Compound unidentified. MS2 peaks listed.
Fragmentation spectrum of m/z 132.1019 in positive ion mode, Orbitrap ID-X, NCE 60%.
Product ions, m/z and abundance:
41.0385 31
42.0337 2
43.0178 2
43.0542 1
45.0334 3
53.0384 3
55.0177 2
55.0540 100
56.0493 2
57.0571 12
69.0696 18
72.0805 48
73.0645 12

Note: [M+H]+ assumed; M = 132.1019 - 1.0073 = 131.0946 Da.
Which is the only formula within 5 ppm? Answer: C6H13NO2 (0.0 ppm, RDBE 1).
Fragments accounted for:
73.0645 C4H9O+, loss of C2H5NO
72.0805 C4H10N+, loss of acetic acid (C2H4O2)
69.0696 C5H9+, loss of CH5NO2
55.0540 C4H7+, loss of C2H7NO2
41.0385 C3H5+, loss of C3H9NO2
Substructures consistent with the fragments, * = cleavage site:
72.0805 *C(N)C(C)C
69.0696 *CC(*)C(C)C
55.0540 *C(*)C(C)C
This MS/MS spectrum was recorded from CC(C)C(N)CC(=O)O, which has the formula C6H13NO2.
Chiral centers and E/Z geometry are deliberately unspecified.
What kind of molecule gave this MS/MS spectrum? Carboxylic acids and derivatives / Amino acids, peptides, and analogues
